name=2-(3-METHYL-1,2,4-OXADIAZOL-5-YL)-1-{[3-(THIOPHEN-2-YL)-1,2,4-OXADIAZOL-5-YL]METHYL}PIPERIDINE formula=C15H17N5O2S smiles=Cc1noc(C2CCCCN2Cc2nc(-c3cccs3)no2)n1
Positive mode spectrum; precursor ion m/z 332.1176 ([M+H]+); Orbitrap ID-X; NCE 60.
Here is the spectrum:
139.0864 (65), 137.0166 (60), 111.0914 (67), 97.0883 (69), 96.0805 (999), 94.0648 (61), 69.0570 (22), 69.0444 (36), 68.0492 (52), 44.0494 (51)
